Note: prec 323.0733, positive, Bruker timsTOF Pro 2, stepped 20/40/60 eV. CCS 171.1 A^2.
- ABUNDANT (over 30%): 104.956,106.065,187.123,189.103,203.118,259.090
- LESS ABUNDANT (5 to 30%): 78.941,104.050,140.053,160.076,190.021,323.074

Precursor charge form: [M+H]+. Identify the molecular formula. C14H15ClN4OS. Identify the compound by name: 3-{[(5-chloro-1,2,3-thiadiazol-4-yl)methyl](methyl)amino}-1-phenylpyrrolidin-2-one. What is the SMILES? CN(Cc1nnsc1Cl)C1CCN(c2ccccc2)C1=O.
